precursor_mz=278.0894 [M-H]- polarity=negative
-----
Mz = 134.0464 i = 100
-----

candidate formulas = C11H13N5O4 (-0.3 ppm), C7H17F3N3O3P (+2.6 ppm), C13H20Cl2FN (+3.6 ppm); 12 CHNOPSFCl formulas within 5 ppm
formula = C11H13N5O4
np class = Carbohydrates > Nucleosides > Purine nucleos(t)ides
smiles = C=C1OC(CO)(n2cnc3c(N)ncnc32)C(O)C1O
name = decoyinine
instrument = Orbitrap ID-X
collision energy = 20% (normalized)
